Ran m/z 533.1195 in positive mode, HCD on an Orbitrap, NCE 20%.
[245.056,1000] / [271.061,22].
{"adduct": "[M+H]+", "formula": "C27H20N2O10", "groups": "ester, lactam, imide, aldehyde, phenol, methoxy, benzene ring", "smiles": "COc1ccc(C(=O)OC2C=COC=C3C=C4C(=O)N(C)C(=O)C(=O)N4C32)cc1Oc1cc(C=O)ccc1O", "name": "Dethiosecoemestrin", "main_genus": "Aspergillus"}
